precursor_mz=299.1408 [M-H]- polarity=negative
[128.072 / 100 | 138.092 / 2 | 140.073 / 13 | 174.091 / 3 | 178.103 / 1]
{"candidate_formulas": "C10H26ClN4O2P (-0.4 ppm), C17H20N2O3 (+2.3 ppm), C12H21ClN6O (+5.1 ppm); 32 CHNOPSFCl formulas within 10 ppm", "formula": "C17H20N2O3", "fragments": "140.073 C7H10NO2-, 128.072 C6H10NO2-", "groups": "carboxylic acid, tertiary amine, benzene ring, piperidine", "smiles": "Cc1ccc(-c2cc(CN3CCCC(C(=O)O)C3)on2)cc1", "instrument": "Bruker timsTOF Pro 2", "collision_energy": "40 eV", "ccs": "179.8"}
